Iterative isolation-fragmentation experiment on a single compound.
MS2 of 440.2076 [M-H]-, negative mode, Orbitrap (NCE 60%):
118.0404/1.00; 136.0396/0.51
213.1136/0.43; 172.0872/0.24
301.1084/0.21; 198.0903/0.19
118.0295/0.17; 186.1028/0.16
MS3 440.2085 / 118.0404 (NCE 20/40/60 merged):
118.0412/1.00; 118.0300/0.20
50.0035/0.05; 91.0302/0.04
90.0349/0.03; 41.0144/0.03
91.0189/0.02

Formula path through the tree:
C26H26N5O2-, minus C20H22N2O2 gives C6H4N3-
Q: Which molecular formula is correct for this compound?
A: C26H27N5O2
Q: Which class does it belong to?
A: Organoheterocyclic compounds / Piperidines
Q: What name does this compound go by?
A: [(2S)-3-benzyliminospiro[1,4-dihydropyrido[2,3-b]pyrazine-2,3'-piperidine]-1'-yl]-(2-methoxyphenyl)methanone
Q: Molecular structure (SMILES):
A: COc1ccccc1C(=O)N1CCCC2(C1)Nc1cccnc1N=C2NCc1ccccc1
